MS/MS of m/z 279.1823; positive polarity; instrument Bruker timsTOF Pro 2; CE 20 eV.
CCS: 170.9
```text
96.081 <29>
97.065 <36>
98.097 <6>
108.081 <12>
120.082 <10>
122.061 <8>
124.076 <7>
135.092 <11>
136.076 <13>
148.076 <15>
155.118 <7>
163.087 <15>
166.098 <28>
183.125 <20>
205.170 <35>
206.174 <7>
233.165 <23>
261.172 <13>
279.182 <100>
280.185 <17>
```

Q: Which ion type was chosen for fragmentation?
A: [M+H]+
Q: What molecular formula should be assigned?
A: C14H22N4O2
Q: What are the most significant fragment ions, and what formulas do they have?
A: 166.098 C8H12N3O+, 97.065 C6H9O+, 96.081 C6H10N+
Q: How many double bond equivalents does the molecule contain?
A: 6
Q: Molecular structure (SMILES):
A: N(C(=O)c1cn(CCC(C)C)nn1)C1CCOC1C=C
